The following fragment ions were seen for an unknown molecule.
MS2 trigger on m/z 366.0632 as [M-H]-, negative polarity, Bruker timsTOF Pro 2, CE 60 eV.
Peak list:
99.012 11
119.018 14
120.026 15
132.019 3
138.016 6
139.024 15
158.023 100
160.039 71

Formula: C14H16F3NO5S
Smiles: O=C(O)c1cc(NS(=O)(=O)CCC2CCCO2)cc(C(F)(F)F)c1
Name: 3-[2-(oxolan-2-yl)ethanesulfonamido]-5-(trifluoromethyl)benzoic acid
